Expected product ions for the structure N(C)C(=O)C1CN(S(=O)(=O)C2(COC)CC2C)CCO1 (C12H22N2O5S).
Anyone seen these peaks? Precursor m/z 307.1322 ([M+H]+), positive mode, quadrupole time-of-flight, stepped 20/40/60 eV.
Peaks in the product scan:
[
67.055: 32 "C5H7+"
84.046: 71 "C4H6NO+"
86.061: 393 "C4H8NO+"
116.017: 43 "C4H6NOS+"
116.071: 49 "C5H10NO2+"
145.098: 1000 "C6H13N2O2+"
152.108: 21
154.124: 25
173.039: 28 "C6H9N2O2S+"
191.049: 101 "C6H11N2O3S+"
211.145: 171
216.070: 79 "C9H14NO3S+"
275.107: 507 "C11H19N2O4S+"
307.133: 51 "C12H23N2O5S+"
]
